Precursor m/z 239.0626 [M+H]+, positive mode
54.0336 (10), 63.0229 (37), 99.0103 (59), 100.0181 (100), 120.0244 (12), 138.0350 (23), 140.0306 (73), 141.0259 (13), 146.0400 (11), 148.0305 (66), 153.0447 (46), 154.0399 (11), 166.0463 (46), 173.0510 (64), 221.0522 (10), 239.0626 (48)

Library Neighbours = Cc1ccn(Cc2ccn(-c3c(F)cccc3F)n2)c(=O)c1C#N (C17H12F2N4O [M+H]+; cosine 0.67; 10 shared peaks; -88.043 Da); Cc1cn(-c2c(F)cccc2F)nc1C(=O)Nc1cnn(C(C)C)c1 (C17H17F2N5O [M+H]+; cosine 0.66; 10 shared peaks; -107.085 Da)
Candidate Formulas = C11H8F2N2O2 (-0.3 ppm), C16H11Cl (+1.7 ppm), C6H14N4O2S2 (-2.1 ppm), C6H9ClF2N6 (+3.3 ppm), C8H15ClN2O2S (+4.4 ppm); 9 CHNOPSFCl formulas within 5 ppm
Formula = C11H8F2N2O2
Smiles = OC(=O)c1nn(-c2c(F)cccc2F)cc1C
Name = 1-(2,6-difluorophenyl)-4-methyl-1H-pyrazole-3-carboxylic acid
Instrument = Orbitrap ID-X, MSn scans merged into one pseudo-MS2
Collision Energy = NCE 20/40/60 merged
